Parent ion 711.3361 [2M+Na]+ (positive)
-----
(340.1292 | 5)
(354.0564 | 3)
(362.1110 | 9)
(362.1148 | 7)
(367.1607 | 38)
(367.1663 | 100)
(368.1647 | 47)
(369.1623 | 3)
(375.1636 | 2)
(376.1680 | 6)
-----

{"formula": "C19H24N2O4", "instrument": "Bruker timsTOF Pro 2", "collision_energy": "20 eV", "ccs": "267.0"}
